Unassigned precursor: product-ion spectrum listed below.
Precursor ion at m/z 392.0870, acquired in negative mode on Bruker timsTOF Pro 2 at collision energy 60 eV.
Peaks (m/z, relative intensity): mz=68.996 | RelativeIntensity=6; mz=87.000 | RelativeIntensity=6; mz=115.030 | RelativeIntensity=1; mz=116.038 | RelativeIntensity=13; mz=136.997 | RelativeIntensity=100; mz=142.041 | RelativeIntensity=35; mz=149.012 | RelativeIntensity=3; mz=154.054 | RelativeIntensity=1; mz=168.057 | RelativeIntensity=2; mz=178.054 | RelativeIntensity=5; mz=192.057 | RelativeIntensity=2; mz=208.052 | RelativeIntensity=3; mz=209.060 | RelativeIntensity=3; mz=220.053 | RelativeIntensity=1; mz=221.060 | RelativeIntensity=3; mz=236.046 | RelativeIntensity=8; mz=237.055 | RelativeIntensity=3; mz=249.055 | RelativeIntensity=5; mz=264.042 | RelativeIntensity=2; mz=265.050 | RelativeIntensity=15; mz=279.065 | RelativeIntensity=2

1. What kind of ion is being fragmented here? [M-H]-
2. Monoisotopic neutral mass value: 393.0936
3. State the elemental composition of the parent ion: C18H13F3N3O4-
4. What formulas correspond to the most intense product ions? 237.055 C15H9O3-; 142.041 C8H4N3-; 136.997 C3F3N2O-; 68.996 CF3-
5. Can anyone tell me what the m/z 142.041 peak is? C8H4N3-
6. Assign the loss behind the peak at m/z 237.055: C3H4F3N3O
7. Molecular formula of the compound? C18H14F3N3O4
8. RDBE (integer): 12
9. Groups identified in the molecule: amide; methoxy; benzene ring; trifluoromethyl
10. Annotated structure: c1c(NC(=O)c2ccc(-c3noc(C(F)(F)F)n3)cc2)cc(OC)cc1OC
